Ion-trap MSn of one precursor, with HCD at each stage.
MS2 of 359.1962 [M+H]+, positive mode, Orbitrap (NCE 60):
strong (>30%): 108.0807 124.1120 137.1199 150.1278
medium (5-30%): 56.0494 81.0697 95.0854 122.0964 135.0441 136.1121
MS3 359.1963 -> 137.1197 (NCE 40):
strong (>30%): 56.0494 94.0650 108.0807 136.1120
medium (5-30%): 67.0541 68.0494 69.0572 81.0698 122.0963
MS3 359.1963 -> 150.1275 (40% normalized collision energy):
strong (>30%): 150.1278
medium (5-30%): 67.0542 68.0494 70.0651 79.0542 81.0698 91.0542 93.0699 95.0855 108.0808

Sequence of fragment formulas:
C20H27N2O4+ -(C11H12NO4)-> C9H15N+
C20H27N2O4+ -(C10H11NO4)-> C10H16N+
Formula: C20H26N2O4
Smiles: O(c1ccc2c(c1)OCO2)C(C)C(=O)N1CC(N2CC3CCCC3C2)C1
